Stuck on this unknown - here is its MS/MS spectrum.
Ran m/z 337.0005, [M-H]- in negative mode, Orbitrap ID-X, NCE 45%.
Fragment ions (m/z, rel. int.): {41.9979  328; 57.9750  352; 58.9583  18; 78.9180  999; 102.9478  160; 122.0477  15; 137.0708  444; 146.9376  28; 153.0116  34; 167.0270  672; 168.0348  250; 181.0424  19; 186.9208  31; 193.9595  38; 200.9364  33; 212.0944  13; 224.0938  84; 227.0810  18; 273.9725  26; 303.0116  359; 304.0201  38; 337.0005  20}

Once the [M-H]- adduct is accounted for, M = 337.0005 + 1.0073 = 338.0078 Da.
The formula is C14H15BrN2OS (-3.2 ppm, RDBE 8).
Product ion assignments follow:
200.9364 C7H6BrS-, loss of C7H8N2O
168.0348 C7H8N2OS-, loss of C7H6Br
167.0270 C7H7N2OS-, loss of C7H7Br
153.0116 C6H5N2OS-, loss of C8H9Br
137.0708 C7H9N2O-, loss of C7H5BrS
78.9180 Br-, loss of C14H14N2OS; bromide
41.9979 CNO-, loss of C13H14BrNS; cyanate
Fragment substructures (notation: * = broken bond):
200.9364 *SCc1ccc(Br)cc1
168.0348 *Sc1nc(=O)c(CC)c(C)[nH]1
167.0270 *Sc1nc(=O)c(CC)c(C)[nH]1
137.0708 *c1nc(=O)c(CC)c(C)[nH]1
The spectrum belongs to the C14H15BrN2OS compound CCc1c(C)[nH]c(SCc2ccc(Br)cc2)nc1=O.
